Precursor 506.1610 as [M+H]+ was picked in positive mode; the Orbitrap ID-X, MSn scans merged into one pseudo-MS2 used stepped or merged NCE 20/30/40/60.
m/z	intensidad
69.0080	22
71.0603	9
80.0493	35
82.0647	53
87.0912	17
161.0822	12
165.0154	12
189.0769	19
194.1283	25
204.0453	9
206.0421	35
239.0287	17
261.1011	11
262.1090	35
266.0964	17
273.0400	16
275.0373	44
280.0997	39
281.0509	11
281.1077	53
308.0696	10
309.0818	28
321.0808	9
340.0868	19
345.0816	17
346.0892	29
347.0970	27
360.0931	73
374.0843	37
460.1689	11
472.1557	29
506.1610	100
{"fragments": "360.0931 C16H15FN5O2S+; 82.0647 C5H8N+; 80.0493 C5H6N+", "formula": "C21H24FN7O5S", "rdbe": "13", "smiles": "CC(C)c1noc(C2CCN(c3ncnc(Nc4ccc(S(C)(=O)=O)cc4F)c3[N+](=O)[O-])CC2)n1"}
